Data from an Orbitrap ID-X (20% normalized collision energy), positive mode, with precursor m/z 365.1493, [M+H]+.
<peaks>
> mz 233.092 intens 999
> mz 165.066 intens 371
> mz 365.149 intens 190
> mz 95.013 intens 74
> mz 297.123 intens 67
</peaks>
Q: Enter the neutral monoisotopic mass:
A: 364.1423
Q: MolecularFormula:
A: C21H20N2O4
Q: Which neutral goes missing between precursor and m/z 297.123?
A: C4H4O
Q: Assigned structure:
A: COc1ccc(NC(=O)CCc2ccccc2)cc1NC(=O)c1ccco1
